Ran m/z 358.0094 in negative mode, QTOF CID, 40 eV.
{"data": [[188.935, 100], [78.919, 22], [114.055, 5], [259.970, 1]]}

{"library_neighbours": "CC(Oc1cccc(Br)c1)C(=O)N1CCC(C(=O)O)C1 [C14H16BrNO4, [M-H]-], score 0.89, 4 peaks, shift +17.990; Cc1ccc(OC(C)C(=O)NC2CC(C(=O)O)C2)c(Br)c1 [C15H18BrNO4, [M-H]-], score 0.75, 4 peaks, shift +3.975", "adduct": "[M-H]-", "formula": "C14H15BrFNO4", "fragments": "188.935 C6H3BrFO-, 114.055 C5H8NO2-, 78.919 Br-", "rdbe": "7", "smiles": "CC(Oc1ccc(F)cc1Br)C(=O)N1CCC(C(=O)O)C1"}
